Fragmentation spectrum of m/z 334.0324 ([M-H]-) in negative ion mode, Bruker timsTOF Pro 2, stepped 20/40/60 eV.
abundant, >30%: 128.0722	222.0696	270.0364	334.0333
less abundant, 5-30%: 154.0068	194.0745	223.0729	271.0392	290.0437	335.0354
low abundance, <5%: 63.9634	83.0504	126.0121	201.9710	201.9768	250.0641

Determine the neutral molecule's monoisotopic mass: 335.0394. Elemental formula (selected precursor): C13H14ClFNO4S-. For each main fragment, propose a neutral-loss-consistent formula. 290.0437 C12H14ClFNO2S-, 270.0364 C12H13ClNO2S-, 128.0722 C6H10NO2-. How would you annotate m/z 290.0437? C12H14ClFNO2S-. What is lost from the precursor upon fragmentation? CO2 (carbon dioxide) to 290.0437. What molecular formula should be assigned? C13H15ClFNO4S. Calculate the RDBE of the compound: 6. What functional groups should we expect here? carboxylic acid; sulfonamide; benzene ring; piperidine; aryl fluoride; aryl chloride. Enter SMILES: C1CCC(C(=O)O)CN1S(=O)(=O)Cc1c(F)cccc1Cl.
